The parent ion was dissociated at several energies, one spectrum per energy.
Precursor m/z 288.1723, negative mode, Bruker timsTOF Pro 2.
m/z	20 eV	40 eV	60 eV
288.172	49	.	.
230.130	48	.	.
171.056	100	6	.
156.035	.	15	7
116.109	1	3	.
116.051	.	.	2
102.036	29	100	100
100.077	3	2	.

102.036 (C7H4N-) becomes the base peak at high energy, while 171.056 (C10H7N2O-) holds that role at low energy.
Adduct	[M-H]-
Fragments	230.130 C13H16N3O-, 171.056 C10H7N2O-, 156.035 C9H4N2O-, 102.036 C7H4N-
Formula	C16H23N3O2
Smiles	C(=O)(NC(C)c1cccc(C#N)c1)N(CC)CC(C)(C)O
